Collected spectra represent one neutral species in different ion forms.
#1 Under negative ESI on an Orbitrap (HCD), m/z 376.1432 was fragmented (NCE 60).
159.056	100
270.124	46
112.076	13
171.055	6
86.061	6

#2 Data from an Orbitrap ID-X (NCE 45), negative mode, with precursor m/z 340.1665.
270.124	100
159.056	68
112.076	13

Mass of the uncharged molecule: 341.1738 from 376.1432 as [M+Cl]-; 341.1738 from 340.1665 as [M-H]-.
Proposed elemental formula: C19H23N3O3
Fragmentation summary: from the [M-H]- precursor, 270.124 C15H16N3O2-, 112.076 C6H10NO-
Structure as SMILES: CCCC(=O)N1CCCC(C(=O)Nc2cccc3c(=O)[nH]ccc23)C1
